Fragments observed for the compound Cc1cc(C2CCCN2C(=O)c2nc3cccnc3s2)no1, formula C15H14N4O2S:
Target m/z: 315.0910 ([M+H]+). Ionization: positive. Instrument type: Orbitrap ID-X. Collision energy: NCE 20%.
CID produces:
70.065:3[C4H8N+] 136.076:9[C8H10NO+] 137.071:4[C7H9N2O+] 179.081:23[C9H11N2O2+] 181.006:21 232.054:100[C11H10N3OS+] 315.091:38[C15H15N4O2S+]
